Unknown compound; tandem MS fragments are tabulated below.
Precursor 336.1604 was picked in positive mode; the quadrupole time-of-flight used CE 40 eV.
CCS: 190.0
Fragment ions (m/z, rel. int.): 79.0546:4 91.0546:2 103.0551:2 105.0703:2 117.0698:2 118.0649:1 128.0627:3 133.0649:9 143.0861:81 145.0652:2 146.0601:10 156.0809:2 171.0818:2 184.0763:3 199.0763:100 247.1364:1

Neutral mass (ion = [M+H]+): 336.1604 - 1.0073 = 335.1531 Da.
10 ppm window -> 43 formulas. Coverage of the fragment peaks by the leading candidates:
C18H22FNO4 -0.5 ppm, 98%
C21H21NO3 +2.9 ppm, 99%
C15H22N5O2P +6.0 ppm, 99%
C14H18FN7O2 +7.5 ppm, 99%
Candidate C21H21NO3 preferred (+2.9 ppm, RDBE 12); candidates such as C15H22N5O2P achieve the same coverage only with more heteroatom kinds.
Interpreting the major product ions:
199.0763 C13H11O2+, loss of C8H11NO
146.0601 C9H8NO+, loss of C12H14O2
143.0861 C11H11+, loss of C10H11NO3
133.0649 C9H9O+, loss of C12H13NO2
79.0546 C6H7+, loss of C15H15NO3
Bond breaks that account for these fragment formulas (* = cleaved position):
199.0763 *C(=O)c1ccc(-c2ccc(CC)cc2)o1
146.0601 *Cc1ccc(C)c(NC(*)=O)c1
79.0546 *c1ccc(*)cc1
Verdict: CCc1ccc(-c2ccc(C(=O)Nc3cc(CO)ccc3C)o2)cc1 (formula C21H21NO3).
